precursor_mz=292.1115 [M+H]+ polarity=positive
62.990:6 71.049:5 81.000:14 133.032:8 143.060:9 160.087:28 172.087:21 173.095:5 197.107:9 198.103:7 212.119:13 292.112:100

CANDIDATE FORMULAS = C14H17N3O2S (+0.3 ppm), C9H18ClN7S (+3.2 ppm), C9H12F3N7O (-4.5 ppm); 18 CHNOPSFCl formulas within 5 ppm
FORMULA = C14H17N3O2S
SMILES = Cc1ccc2ncnc(NCC3(S(C)(=O)=O)CC3)c2c1
INSTRUMENT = Orbitrap ID-X, MSn scans merged into one pseudo-MS2
COLLISION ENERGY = stepped or merged NCE 20/40/45/60
